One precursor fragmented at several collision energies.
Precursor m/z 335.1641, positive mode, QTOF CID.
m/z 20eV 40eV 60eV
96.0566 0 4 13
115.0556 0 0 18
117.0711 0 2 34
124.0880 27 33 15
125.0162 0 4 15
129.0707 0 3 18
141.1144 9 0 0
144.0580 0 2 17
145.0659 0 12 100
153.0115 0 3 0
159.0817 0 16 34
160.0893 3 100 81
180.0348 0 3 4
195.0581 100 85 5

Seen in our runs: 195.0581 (C11H12ClO+) tops the low-energy scan, 145.0659 (C10H9O+) tops the high-energy scan.
adduct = [M+H]+
formula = C17H23ClN4O
smiles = CCn1nc(C)c(CNC2CCCc3c(OC)ccc(Cl)c32)n1
